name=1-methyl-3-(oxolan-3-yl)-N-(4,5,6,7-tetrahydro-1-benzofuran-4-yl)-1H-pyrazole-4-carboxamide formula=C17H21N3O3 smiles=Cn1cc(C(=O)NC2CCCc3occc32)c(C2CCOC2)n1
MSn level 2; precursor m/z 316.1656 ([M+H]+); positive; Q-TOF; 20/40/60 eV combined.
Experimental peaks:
# mz, Abundance
77.0380, 15
91.0539, 13
93.0695, 9
95.0577, 2
103.0536, 13
121.0652, 100
133.0768, 9
135.0891, 2
151.0873, 6
179.0784, 7
179.0855, 5
196.1082, 13
CCS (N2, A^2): 176.0
